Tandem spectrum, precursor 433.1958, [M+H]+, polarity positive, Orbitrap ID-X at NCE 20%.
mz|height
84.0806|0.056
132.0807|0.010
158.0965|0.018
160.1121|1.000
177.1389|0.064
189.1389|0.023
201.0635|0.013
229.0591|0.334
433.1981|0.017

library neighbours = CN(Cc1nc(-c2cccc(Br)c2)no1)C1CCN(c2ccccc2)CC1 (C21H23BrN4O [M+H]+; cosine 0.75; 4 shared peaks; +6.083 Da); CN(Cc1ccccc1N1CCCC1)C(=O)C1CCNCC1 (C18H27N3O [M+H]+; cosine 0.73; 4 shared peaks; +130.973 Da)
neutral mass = 432.1885
candidate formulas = C21H23F3N6O (0.0 ppm), C17H37ClN2O4S2 (+0.5 ppm), C23H32ClF3S (+4.6 ppm); 80 CHNOPSFCl formulas within 5 ppm
formula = C21H23F3N6O
fragments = 177.1389 C11H17N2+; 160.1121 C11H14N+; 84.0806 C5H10N+
name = Vofopitant
smiles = c1cccc(C2NCCCC2NCc2cc(-n3nnnc3C(F)(F)F)ccc2OC)c1
